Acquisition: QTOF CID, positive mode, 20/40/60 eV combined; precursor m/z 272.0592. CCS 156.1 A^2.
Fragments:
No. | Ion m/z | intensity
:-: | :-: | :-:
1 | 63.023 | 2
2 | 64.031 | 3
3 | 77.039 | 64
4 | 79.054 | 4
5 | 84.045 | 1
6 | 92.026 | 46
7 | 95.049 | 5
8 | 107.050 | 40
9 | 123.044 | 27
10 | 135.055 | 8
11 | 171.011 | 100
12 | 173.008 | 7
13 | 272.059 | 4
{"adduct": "[M+H]+", "neutral_mass": "271.0514", "fragments": "171.011 C7H7O3S+, 107.050 C7H7O+, 95.049 C6H7O+, 92.026 C6H4O+, 77.039 C6H5+", "formula": "C11H13NO5S", "smiles": "COc1ccc(S(=O)(=O)N2CC(C(=O)O)C2)cc1"}
